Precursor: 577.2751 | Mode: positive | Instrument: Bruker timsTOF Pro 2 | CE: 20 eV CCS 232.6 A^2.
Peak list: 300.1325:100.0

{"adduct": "[2M+Na]+", "formula": "C14H19N3O3", "fragments": "300.1325 C14H19N3NaO3+"}
